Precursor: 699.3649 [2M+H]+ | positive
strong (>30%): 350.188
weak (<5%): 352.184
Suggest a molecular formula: C21H23N3O2. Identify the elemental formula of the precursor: C42H47N6O4+. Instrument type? Bruker timsTOF Pro 2. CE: 20 eV. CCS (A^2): 270.4.
